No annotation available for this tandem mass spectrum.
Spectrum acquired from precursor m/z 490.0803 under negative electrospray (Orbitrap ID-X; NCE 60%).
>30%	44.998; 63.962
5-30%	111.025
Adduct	[M+HCOO]-
Formula	C22H20FNO4S2
Smiles	O=C(c1cccc(Oc2ccc(F)cc2)c1)N1CCC(c2cccs2)S(=O)(=O)CC1
